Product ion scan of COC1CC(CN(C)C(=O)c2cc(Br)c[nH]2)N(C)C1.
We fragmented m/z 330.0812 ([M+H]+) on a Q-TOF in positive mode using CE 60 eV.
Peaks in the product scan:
m/z = 79.054 81.058 94.065 96.081 116.934 128.107 143.945 171.939
Rel. Int. = 0.150 0.262 0.450 1.000 0.153 0.718 0.359 0.576
annotation = [C6H7+] [C5H7N+] [C6H8N+] [C6H10N+] - [C7H14NO+] [C4H3BrN+] [C5H3BrNO+]
CCS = 166.1
